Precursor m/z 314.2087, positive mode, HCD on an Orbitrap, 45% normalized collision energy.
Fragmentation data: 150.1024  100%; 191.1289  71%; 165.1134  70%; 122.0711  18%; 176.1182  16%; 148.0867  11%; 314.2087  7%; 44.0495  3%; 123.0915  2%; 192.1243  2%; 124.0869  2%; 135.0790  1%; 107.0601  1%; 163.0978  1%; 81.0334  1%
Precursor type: [M+H]+
Main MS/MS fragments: 191.1289 C10H15N4+; 176.1182 C10H14N3+; 165.1134 C8H13N4+; 150.1024 C8H12N3+; 148.0867 C8H10N3+; 122.0711 C6H8N3+
Note: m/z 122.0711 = C6H8N3+
Precursor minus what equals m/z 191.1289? C6H9N3
Give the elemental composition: C16H23N7
How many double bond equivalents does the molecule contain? 9
Groups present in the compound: piperazine; pyrimidine
Structure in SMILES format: CCc1cc(N2CCN(c3ccc(N(C)C)nn3)CC2)ncn1
What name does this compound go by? 6-[4-(6-Ethylpyrimidin-4-yl)piperazin-1-yl]-N,N-dimethylpyridazin-3-amine
